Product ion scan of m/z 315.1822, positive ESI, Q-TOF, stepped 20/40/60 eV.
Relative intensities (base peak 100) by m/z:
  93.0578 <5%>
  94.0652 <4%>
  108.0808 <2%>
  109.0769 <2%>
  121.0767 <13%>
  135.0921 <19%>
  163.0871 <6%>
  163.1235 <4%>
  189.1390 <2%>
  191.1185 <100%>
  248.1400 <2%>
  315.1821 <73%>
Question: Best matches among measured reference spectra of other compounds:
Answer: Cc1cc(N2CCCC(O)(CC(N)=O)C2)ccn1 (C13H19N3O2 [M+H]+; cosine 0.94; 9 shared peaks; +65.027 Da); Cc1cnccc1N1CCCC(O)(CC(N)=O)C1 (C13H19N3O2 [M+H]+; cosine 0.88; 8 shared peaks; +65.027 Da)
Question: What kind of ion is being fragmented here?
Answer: [M+H]+
Question: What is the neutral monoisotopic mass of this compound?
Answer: 314.1743
Question: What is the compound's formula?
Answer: C17H22N4O2
Question: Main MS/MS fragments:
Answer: 191.1185 C11H15N2O+, 135.0921 C8H11N2+, 121.0767 C7H9N2+
Question: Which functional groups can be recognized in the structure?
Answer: alcohol; pyridine; piperidine
Question: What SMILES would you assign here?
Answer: C1CC1c1noc(CC2(O)CCCN(c3ccnc(C)c3)C2)n1
